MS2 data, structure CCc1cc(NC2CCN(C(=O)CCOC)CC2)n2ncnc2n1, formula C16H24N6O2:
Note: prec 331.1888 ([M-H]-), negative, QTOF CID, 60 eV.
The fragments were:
# strong (> 30 %)
83.0361 161.0837 [C8H9N4-] 162.0786 [C7H8N5-]
# medium (5–30 %)
93.0205 120.0568 121.0521 [C5H5N4-] 132.0307 [C5H2N5-] 132.0452 133.0407 161.0716 162.0672 245.1557
